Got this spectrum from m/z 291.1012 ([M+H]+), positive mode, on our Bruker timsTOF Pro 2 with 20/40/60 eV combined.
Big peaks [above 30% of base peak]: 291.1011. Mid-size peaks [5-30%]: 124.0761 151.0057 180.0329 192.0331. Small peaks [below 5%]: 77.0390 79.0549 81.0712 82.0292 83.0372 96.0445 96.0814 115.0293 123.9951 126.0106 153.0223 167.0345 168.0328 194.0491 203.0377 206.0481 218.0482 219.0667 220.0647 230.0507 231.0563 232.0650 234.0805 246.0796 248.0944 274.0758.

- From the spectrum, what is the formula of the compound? C14H15ClN4O
- In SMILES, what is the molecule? Cc1c(Cl)cnc(N2CCCC3C(=O)NCC32)c1C#N
